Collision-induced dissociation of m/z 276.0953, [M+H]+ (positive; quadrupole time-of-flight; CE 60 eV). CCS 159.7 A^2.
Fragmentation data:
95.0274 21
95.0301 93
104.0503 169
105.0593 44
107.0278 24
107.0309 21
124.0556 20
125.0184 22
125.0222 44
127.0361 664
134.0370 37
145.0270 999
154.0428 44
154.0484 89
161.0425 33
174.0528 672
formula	C11H12F3N3O2
smiles	N(C)C(=O)NC(=O)CNc1cccc(C(F)(F)F)c1
name	3-methyl-1-(2-{[3-(trifluoromethyl)phenyl]amino}acetyl)urea
